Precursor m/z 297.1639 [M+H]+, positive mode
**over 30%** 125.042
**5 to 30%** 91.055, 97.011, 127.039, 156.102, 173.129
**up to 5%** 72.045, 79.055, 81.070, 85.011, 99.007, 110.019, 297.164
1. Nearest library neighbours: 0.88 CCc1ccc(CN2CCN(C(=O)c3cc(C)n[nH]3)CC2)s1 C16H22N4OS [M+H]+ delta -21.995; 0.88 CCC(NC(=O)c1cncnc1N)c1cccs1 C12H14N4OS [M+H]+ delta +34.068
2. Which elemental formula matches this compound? C15H24N2O2S
3. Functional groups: amide, secondary amine, thiophene
4. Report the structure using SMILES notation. Cc1ccc(C(C)NCC2CCC(C(=O)N(C)C)O2)s1
5. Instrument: Bruker timsTOF Pro 2
6. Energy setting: 20/40/60 eV combined
7. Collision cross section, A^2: 168.8
